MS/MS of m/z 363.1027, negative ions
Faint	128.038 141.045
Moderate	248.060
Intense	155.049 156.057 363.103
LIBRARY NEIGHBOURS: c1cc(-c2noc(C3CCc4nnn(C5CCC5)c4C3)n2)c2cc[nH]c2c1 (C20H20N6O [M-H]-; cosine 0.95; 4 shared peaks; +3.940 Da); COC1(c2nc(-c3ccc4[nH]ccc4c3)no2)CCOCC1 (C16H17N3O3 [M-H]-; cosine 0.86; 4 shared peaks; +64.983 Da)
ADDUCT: [M-H]-
CANDIDATE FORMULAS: C18H22ClN2O2P (-2.1 ppm), C20H17ClN4O (+2.4 ppm), C14H18F6O4 (-2.6 ppm), C12H21ClN6O3S (+4.2 ppm), C15H19F3N2O3S (+8.6 ppm); 124 CHNOPSFCl formulas within 10 ppm
FORMULA: C20H17ClN4O
FRAGMENTS: 248.060 C12H11ClN3O-, 156.057 C9H6N3-
SMILES: c1(-c2noc(C3CCN(c4ccccc4Cl)C3)n2)cccc2[nH]ccc12
INSTRUMENT: Bruker timsTOF Pro 2
COLLISION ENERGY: stepped 20/40/60 eV
CCS: 193.6
